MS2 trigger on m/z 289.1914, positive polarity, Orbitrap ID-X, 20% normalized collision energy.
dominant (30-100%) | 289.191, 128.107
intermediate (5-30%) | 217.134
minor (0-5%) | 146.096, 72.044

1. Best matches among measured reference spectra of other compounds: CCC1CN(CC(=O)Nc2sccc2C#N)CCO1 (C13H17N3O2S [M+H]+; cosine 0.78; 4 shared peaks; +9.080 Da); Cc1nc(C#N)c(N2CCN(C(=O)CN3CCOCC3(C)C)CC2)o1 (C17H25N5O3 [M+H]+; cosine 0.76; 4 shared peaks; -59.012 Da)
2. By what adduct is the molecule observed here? [M+H]+
3. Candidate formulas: C17H24N2O2 (+1.2 ppm), C14H25FN2O3 (-2.8 ppm), C12H25ClN6 (+4.2 ppm), C15H29O3P (-4.5 ppm); 6 CHNOPSFCl formulas within 5 ppm
4. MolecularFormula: C17H24N2O2
5. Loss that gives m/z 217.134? C4H8O
6. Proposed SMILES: CC1(C)COCCN1CC(=O)Nc1ccc2c(c1)CCC2
